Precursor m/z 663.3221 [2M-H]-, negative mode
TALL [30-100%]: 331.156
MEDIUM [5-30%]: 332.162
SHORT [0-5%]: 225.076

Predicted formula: C20H20N4O. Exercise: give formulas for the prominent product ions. 331.156 C20H19N4O-. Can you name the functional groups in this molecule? amide, benzene ring. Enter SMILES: CC(C(=O)Nc1cccc(-c2nc(C3CC3)n[nH]2)c1)c1ccccc1. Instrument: Bruker timsTOF Pro 2. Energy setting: 40 eV. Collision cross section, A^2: 262.4.
